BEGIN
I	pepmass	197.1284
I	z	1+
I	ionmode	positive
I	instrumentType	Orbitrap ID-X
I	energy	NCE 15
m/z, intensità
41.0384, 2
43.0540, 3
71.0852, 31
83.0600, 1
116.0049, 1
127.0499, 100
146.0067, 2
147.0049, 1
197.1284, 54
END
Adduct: [M+H]+
Formula: C10H16N2O2
Smiles: Cc1c(C(=O)O)cnn1C(C)C(C)C
